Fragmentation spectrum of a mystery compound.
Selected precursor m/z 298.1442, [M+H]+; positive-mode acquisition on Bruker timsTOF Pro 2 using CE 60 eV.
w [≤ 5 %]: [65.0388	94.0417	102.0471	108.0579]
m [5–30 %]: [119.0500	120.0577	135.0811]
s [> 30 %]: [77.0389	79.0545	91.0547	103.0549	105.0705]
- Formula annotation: C18H19NO3
- Output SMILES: COc1ccc(CCNC(=O)C2Cc3ccccc3O2)cc1
